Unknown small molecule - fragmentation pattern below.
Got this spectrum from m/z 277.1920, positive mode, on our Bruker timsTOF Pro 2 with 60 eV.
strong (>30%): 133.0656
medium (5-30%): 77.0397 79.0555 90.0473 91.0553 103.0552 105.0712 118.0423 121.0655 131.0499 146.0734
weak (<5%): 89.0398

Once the [M+H]+ adduct is accounted for, M = 277.1920 - 1.0073 = 276.1847 Da.
Considering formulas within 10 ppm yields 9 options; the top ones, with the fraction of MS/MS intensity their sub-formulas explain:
C13H25FN2O3 -0.7 ppm, 13%
C16H24N2O2 +3.4 ppm, 100%
C11H25ClN6 +6.5 ppm, 71%
C9H21FN8O +9.0 ppm, 31%
C11H22F2N6 -9.7 ppm, 9%
C16H24N2O2 was retained as the molecular formula: +3.4 ppm, RDBE 6, best fragment agreement.
Explaining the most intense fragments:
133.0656 C9H9O+, loss of C7H16N2O
121.0655 C8H9O+, loss of C8H16N2O
118.0423 C8H6O+, loss of C8H19N2O
103.0552 C8H7+, loss of C8H18N2O2
91.0553 C7H7+, loss of C9H18N2O2; benzyl/tropylium
90.0473 C7H6+, loss of C9H19N2O2
77.0397 C6H5+, loss of C10H20N2O2; phenyl
Parts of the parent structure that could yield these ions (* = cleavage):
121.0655 *C(*)c1ccc(OC)cc1
118.0423 *C(*)c1ccc(OC)cc1
77.0397 *c1ccc(*)cc1
The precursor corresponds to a C16H24N2O2 species with structure CNC(=O)CCN1CCC(c2ccc(OC)cc2)CC1.
